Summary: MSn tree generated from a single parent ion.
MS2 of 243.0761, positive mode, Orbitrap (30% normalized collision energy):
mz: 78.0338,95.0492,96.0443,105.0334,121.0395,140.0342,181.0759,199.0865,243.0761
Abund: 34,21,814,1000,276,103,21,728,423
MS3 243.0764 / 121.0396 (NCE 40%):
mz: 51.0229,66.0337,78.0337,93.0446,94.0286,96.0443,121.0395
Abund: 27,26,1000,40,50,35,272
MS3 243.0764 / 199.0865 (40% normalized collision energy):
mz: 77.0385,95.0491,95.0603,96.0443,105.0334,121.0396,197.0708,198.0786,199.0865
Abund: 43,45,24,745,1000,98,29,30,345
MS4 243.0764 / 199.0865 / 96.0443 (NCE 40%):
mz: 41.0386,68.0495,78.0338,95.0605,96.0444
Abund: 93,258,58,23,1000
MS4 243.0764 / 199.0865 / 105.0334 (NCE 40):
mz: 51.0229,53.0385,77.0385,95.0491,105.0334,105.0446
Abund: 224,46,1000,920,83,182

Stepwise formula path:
C13H11N2O3+, minus C7H6O2 gives C6H5N2O+
C13H11N2O3+, minus CO2 gives C12H11N2O+, minus C7H5N gives C5H6NO+
C13H11N2O3+, minus CO2 gives C12H11N2O+, minus C5H6N2 gives C7H5O+
Precursor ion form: [M+H]+
Which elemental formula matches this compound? C13H10N2O3
Give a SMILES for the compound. c1cccc(C(=O)Nc2cnccc2C(=O)O)c1
